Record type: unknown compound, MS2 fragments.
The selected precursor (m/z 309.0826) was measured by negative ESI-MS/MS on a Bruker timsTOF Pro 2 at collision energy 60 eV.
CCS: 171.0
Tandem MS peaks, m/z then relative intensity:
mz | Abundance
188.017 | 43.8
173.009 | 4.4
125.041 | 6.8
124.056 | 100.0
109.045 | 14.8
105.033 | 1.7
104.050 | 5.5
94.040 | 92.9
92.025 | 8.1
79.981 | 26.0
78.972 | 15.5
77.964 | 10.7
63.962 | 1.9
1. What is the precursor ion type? [M-H]-
2. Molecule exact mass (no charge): 310.0900
3. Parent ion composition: C13H14FN4O2S-
4. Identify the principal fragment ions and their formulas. 173.009 C7H6FO2S-, 94.040 C4H4N3-, 92.025 C4H2N3-, 79.981 H2NO2S-, 78.972 HNO2S-, 77.964 NO2S-
5. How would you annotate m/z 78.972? HNO2S-
6. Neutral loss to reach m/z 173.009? C6H8N4
7. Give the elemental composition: C13H15FN4O2S
8. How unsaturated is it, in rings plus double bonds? 8
9. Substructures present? sulfonamide, benzene ring, pyrimidine, aryl fluoride
10. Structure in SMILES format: Cc1cc(S(=O)(=O)NCCNc2ncccn2)ccc1F
